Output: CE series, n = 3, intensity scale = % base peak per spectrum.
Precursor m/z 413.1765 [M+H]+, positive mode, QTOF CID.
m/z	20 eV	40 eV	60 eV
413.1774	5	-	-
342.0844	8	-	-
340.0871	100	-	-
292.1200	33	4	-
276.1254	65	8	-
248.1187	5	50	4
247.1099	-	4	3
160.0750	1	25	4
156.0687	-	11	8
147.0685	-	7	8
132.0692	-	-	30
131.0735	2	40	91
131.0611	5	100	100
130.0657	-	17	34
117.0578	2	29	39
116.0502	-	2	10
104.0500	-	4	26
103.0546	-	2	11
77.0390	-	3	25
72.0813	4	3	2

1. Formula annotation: C20H24N6O2S
2. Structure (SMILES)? CCN(CC)S(=O)(=O)c1ccc2c(c1)CCN2Cc1nnnn1-c1ccccc1
